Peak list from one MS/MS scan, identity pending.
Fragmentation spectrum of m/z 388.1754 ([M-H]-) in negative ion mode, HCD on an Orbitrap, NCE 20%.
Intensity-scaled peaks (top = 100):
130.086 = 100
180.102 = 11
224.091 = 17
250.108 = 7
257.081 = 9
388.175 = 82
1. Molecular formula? C21H27NO6
2. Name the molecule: EiM07-28543
3. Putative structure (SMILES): COc1ccc2c(C)c(CCC(=O)NC(CC(C)C)C(=O)O)c(=O)oc2c1C
